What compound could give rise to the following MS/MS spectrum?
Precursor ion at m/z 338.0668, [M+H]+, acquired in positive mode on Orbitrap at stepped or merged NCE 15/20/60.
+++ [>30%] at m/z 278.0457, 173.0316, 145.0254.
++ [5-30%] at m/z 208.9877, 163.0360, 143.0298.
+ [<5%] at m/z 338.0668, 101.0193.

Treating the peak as [M+H]+ leaves a neutral of 338.0668 - 1.0073 = 337.0595 Da.
Accurate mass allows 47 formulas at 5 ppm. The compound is C13H14F3NO4S (-0.1 ppm, 6 rings plus double bonds).
Interpreting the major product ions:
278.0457 C11H11F3NO2S+, loss of acetic acid (C2H4O2)
208.9877 C7H4F3O2S+, loss of C6H11NO2
145.0254 C7H4F3+, loss of C6H11NO4S
Observed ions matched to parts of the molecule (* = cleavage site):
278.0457 *C1CCCN1S(=O)(=O)c1cccc(C(F)(F)F)c1
208.9877 *S(=O)(=O)c1cccc(C(F)(F)F)c1
145.0254 *c1cccc(C(F)(F)F)c1
Confirmed: O=C(O)CC1CCCN1S(=O)(=O)c1cccc(C(F)(F)F)c1 (C13H14F3NO4S).
